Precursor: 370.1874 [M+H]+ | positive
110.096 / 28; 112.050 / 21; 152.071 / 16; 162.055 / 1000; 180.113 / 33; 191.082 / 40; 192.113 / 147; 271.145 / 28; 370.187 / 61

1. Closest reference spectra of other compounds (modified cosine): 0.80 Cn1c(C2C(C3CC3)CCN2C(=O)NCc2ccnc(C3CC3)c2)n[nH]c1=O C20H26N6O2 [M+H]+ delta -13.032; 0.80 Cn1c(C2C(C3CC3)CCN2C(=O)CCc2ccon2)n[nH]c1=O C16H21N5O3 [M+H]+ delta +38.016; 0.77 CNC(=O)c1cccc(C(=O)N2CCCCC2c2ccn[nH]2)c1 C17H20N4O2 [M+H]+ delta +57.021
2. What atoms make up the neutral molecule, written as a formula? C19H23N5O3
3. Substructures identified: amide; pyridine; pyrrolidine
4. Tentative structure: Cn1c(C2C(C3CC3)CCN2C(=O)c2cnc3c(c2)CCOC3)n[nH]c1=O
5. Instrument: Orbitrap ID-X
6. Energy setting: NCE 30%
